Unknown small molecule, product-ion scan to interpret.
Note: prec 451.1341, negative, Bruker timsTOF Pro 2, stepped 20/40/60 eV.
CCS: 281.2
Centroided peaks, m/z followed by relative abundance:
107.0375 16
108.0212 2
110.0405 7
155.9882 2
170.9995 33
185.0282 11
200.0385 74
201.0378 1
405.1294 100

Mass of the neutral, [M+HCOO]- basis: 451.1341 - 44.9982 = 406.1359 Da
Accurate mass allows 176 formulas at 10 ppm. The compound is C20H23FN2O4S (-0.9 ppm, 10 rings plus double bonds).
Interpretation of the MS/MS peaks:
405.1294 C20H22FN2O4S-, loss of formic acid from the adduct (CH2O2)
200.0385 C8H10NO3S-, loss of C13H14FNO3
185.0282 C8H9O3S-, loss of C13H15FN2O3
170.9995 C6H5NO3S-, loss of C15H19FNO3
110.0405 C6H5FN-, loss of C15H19NO6S
107.0375 C6H5NO-, loss of C15H19FNO5S
Matched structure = 1-(4-ethoxybenzenesulfonyl)-N-(4-fluorophenyl)piperidine-4-carboxamide, C20H23FN2O4S, c1cc(S(=O)(=O)N2CCC(C(=O)Nc3ccc(F)cc3)CC2)ccc1OCC
